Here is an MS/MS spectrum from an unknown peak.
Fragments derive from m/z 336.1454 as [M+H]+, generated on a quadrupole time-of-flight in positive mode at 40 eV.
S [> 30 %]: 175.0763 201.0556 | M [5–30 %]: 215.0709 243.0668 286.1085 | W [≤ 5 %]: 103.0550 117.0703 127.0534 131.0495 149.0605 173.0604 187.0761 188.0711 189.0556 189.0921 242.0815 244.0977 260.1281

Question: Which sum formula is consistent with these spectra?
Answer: C17H21NO6
Question: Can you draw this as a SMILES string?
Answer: O1CCOc2cccc(C3C(C(=O)O)CCC(=O)N3CCOC)c21
